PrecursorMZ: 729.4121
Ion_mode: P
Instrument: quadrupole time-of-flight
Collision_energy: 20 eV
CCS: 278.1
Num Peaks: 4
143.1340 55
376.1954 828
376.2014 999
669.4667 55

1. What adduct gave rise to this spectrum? [2M+Na]+
2. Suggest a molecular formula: C21H27N3O2
